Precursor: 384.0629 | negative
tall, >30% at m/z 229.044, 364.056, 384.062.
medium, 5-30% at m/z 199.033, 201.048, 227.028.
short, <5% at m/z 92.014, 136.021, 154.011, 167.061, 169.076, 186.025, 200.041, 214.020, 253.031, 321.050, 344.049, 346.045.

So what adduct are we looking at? [M-H]-. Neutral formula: C19H13F2N3O2S. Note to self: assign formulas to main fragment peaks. 364.056 C19H11FN3O2S-, 229.044 C12H9N2OS-, 227.028 C12H7N2OS-. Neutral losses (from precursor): FH (hydrogen fluoride) to 364.056. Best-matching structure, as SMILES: n1c(-c2ccco2)nc2sc(C(=O)Nc3ccc(F)cc3F)c(C)c2c1C. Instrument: Bruker timsTOF Pro 2. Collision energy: 20/40/60 eV combined. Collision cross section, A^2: 189.6.
